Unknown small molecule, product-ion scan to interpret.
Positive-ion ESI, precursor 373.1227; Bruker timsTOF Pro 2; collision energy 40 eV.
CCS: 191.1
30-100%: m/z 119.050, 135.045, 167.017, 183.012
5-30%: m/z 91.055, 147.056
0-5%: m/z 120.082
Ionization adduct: [M+H]+. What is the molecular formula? C19H20N2O4S. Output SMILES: Cc1ccc(N2CCC(NS(=O)(=O)c3ccc4c(c3)CCO4)C2=O)cc1.
